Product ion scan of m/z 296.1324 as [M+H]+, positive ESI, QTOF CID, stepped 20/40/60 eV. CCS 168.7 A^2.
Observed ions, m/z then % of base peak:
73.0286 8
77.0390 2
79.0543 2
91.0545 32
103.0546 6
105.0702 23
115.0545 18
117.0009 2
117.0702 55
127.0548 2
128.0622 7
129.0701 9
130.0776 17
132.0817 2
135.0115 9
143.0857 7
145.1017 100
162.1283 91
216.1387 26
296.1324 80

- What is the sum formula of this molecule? C15H21NO3S
- Molecular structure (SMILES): CCC1c2ccccc2CCN1C(=O)CCS(C)(=O)=O
